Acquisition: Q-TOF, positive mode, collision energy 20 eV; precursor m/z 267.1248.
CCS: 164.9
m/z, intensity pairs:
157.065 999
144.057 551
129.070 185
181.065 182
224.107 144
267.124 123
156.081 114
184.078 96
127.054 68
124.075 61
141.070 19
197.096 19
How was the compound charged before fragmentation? [M+H]+. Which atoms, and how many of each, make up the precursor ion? C15H15N4O+. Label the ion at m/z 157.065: C11H9O+. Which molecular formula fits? C15H14N4O. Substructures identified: benzene ring. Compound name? 1-cyclopropyl-5-[(naphthalen-2-yloxy)methyl]-1H-1,2,3,4-tetrazole. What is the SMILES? c1ccc2cc(OCc3nnnn3C3CC3)ccc2c1.
